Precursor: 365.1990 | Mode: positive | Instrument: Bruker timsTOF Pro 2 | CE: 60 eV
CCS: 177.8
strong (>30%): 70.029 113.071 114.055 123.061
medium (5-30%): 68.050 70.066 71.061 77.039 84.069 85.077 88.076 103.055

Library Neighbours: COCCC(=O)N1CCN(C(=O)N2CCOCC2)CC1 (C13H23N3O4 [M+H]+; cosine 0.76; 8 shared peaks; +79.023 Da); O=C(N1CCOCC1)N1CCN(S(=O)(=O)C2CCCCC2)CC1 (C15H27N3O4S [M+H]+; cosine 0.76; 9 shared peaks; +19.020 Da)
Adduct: [M+H]+
Formula: C18H25FN4O3
Precursor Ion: C18H26FN4O3+
Fragments: 123.061 C8H8F+; 114.055 C5H8NO2+; 113.071 C5H9N2O+; 103.055 C8H7+; 85.077 C4H9N2+; 71.061 C3H7N2+; 70.066 C4H8N+; 70.029 C3H4NO+
Diagnostic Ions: 77.039 = phenyl
Groups: urea; benzene ring; piperazine; morpholine; aryl fluoride
Smiles: Cc1ccc(CNC(=O)N2CCN(C(=O)N3CCOCC3)CC2)cc1F
Name: N-[(3-fluoro-4-methylphenyl)methyl]-4-(morpholine-4-carbonyl)piperazine-1-carboxamide
